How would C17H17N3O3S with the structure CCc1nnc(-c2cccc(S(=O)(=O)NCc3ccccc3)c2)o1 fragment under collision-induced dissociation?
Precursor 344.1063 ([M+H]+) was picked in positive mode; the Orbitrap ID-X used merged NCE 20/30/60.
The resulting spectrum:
{"peaks": {"65.038": 5, "91.054": 100, "103.054": 3, "105.033": 10, "106.065": 2, "118.028": 4, "121.028": 3, "173.071": 10, "174.079": 4, "237.033": 5, "266.060": 9, "344.106": 36}}
